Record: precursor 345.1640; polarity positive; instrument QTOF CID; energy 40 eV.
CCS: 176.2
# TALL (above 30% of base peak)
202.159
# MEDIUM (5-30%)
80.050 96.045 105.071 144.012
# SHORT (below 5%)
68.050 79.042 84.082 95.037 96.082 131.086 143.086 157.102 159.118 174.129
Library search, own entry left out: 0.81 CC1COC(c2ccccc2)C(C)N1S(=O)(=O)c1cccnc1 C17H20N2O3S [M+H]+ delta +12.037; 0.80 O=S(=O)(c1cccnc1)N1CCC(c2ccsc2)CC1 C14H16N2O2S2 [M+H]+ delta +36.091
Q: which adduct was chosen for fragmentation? [M+H]+
State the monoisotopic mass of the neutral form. 344.1558
What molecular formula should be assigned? C19H24N2O2S
Substructure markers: 84.082 = tetrahydropyridinium (piperidine type)
Q: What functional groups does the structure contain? sulfonamide, benzene ring, pyridine, piperidine
Name: 3-({4-[2-(4-methylphenyl)ethyl]piperidin-1-yl}sulfonyl)pyridine
Top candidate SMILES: Cc1ccc(CCC2CCN(S(=O)(=O)c3cccnc3)CC2)cc1
